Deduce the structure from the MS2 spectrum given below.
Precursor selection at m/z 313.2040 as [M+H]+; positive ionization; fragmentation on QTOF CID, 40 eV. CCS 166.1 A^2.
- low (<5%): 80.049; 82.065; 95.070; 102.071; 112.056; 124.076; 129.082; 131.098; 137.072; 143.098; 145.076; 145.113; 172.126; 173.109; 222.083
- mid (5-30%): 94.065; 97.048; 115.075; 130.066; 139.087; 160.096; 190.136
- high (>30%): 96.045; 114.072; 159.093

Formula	C15H25FN4O2
Groups	amide, tertiary amine, pyrrolidine
Smiles	CCc1noc(C)c1CN(C)CC1CC(F)CN1CC(N)=O
